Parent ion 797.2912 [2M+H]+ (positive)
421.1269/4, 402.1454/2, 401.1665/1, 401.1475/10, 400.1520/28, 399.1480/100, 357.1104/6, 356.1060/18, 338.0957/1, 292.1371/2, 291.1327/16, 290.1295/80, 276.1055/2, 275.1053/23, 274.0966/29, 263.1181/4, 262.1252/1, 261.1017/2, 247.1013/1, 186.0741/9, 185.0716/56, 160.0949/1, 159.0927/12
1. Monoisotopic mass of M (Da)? 398.1413
2. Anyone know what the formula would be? C20H22N4O3S
3. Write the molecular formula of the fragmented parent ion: C40H45N8O6S2+
4. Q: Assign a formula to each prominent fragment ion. 356.1060 C18H18N3O3S+, 290.1295 C18H16N3O+, 185.0716 C11H9N2O+, 159.0927 C10H11N2+
5. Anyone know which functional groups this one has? amide, sulfonamide, benzene ring, pyrazole
6. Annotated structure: Cc1ccc(NC(=O)c2cnn(-c3ccccc3)c2C)cc1S(=O)(=O)N(C)C
7. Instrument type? Bruker timsTOF Pro 2
8. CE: 60 eV
9. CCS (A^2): 284.7
